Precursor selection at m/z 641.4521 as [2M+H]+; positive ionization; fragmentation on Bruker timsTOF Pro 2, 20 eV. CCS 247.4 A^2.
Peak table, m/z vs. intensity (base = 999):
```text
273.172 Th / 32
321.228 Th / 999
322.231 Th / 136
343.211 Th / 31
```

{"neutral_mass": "320.2212", "formula": "C17H28N4O2", "precursor_ion": "C34H57N8O4+", "fragments": "321.228 C17H29N4O2+; 273.172 C15H21N4O+", "groups": "amide, piperidine", "name": "2-methyl-2-(oxan-4-yl)-1-{3-[(1H-1,2,4-triazol-1-yl)methyl]piperidin-1-yl}propan-1-one", "smiles": "CC(C)(C(=O)N1CCCC(Cn2cncn2)C1)C1CCOCC1"}
